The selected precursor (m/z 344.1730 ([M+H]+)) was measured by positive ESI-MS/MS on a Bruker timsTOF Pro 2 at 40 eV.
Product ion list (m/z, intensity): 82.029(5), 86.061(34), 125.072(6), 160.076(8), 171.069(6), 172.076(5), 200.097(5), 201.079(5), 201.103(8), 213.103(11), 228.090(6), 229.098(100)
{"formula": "C17H21N5O3", "smiles": "COc1ccc2c(c1NC(=O)c1cn(CC(=O)N(C)C)nn1)CCC2"}
